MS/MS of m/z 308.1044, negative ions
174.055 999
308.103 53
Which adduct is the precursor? [M-H]-
Deduce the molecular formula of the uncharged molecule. C17H15N3O3
Inferred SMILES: COc1ccc(-c2cc(CNC(=O)c3ccncc3)no2)cc1
Instrument: Orbitrap ID-X
CE: NCE 15%
